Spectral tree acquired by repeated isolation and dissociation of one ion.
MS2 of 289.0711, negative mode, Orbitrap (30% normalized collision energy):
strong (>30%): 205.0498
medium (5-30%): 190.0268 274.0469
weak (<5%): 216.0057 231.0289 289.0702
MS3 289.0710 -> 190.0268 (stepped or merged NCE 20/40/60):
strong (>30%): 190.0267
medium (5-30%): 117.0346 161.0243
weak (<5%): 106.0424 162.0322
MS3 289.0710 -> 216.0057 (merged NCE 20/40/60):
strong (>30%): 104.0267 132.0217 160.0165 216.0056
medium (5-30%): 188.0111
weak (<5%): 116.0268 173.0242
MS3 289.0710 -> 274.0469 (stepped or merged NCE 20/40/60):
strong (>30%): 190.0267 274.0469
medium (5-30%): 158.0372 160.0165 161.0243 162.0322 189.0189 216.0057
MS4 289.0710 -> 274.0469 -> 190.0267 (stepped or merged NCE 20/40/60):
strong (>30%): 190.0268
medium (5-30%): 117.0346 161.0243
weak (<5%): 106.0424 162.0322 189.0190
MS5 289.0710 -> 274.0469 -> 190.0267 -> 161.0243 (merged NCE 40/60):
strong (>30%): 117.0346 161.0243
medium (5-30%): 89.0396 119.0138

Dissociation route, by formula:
C15H13O6- -(C5H7O2)-> C10H6O4-
C15H13O6- -(C4H9O)-> C11H4O5-
C15H13O6- -(CH3)-> C14H10O6- -(C4H4O2)-> C10H6O4- -(CHO)-> C9H5O3-
Q: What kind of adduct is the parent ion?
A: [M-H]-
Q: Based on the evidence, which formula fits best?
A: C15H14O6
Q: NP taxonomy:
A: Polyketides; Naphthalenes
Q: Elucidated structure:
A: COc1cc(O)cc2cc3c(c(O)c12)C(=O)CC(C)(O)O3
Q: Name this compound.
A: O8-Demethylfonsecin B
